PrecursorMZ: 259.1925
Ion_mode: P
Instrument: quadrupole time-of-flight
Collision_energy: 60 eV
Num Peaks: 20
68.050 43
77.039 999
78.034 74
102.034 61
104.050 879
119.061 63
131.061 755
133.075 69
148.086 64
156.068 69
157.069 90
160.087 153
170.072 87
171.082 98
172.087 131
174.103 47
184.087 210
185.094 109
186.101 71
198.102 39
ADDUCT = [M+H]+
PRECURSOR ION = C15H23N4+
FORMULA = C15H22N4
RDBE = 7
SMILES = CCN(C)C1CCN(c2cc(C)nc(C)c2C#N)C1
